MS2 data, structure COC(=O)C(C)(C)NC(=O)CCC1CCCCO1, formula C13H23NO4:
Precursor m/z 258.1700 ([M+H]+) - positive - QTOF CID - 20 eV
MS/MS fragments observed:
INTERMEDIATE [5 to 30%] | 123.0809; 118.0865; 95.0855; 97.0651; 81.0699; 258.1708
DOMINANT [over 30%] | 141.0916
CCS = 161.6
